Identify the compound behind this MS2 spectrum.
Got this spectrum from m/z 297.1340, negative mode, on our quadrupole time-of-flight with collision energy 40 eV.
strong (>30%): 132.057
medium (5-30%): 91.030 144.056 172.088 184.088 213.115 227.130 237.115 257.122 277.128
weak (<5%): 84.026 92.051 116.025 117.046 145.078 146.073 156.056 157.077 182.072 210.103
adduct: [M-H]-
formula: C14H17F3N4
smiles: Cc1nc(NCC2CCN(CC(F)(F)F)C2)ccc1C#N
